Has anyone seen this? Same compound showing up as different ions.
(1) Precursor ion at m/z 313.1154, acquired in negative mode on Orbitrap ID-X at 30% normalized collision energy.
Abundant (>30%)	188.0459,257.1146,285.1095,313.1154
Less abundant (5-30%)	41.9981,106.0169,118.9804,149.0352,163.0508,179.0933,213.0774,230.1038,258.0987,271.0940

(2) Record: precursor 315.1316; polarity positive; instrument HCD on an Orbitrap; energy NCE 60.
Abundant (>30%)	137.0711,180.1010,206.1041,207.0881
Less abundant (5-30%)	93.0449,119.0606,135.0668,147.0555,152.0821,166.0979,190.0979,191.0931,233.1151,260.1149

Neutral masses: 314.1227 from 313.1154 as [M-H]-; 314.1243 from 315.1316 as [M+H]+.
1. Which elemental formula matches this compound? C13H14N8O2
2. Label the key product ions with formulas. from the [M+H]+ precursor, 206.1041 C9H12N5O+, 166.0979 C8H12N3O+, 152.0821 C7H10N3O+, 147.0555 C8H7N2O+, 135.0668 C6H7N4+
3. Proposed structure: O=c1c(-n2ccnn2)c[nH]n1-c1cc(N2CCOCC2)ncn1
4. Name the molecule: Molidustat
